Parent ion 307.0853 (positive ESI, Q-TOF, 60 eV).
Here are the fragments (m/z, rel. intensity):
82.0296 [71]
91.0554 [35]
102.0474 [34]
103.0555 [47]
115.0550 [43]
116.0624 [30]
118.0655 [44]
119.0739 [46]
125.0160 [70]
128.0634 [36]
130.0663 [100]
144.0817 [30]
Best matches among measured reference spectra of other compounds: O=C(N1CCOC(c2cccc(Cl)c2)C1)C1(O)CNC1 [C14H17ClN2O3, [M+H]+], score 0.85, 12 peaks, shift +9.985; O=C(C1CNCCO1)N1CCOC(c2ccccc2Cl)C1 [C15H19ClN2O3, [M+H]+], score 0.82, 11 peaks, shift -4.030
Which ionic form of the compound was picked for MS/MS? [M+H]+
Candidate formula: C15H15ClN2O3
What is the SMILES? O=C(Cc1ccon1)N1CCOC(c2cccc(Cl)c2)C1
